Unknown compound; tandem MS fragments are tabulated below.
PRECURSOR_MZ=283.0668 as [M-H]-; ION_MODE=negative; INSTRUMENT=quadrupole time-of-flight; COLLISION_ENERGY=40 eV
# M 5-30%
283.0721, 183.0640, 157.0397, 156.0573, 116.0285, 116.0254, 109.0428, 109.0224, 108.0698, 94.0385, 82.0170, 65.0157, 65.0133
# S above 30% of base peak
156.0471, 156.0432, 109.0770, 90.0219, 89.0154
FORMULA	C11H13FN4O2S
SMILES	CC(C)n1cnc(S(=O)(=O)Nc2ncccc2F)c1
NAME	N-(3-fluoropyridin-2-yl)-1-(propan-2-yl)-1H-imidazole-4-sulfonamide
